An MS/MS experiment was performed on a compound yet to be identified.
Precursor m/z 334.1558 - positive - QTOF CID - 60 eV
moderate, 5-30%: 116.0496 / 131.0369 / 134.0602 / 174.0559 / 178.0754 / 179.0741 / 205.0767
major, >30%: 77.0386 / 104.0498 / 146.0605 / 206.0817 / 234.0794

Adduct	[M+H]+
Formula	C20H19N3O2
Groups	amide, methoxy, benzene ring, pyrazole
Smiles	O(C)c1ccc(-c2nn(-c3ccccc3)cc2C(=O)N2CCC2)cc1
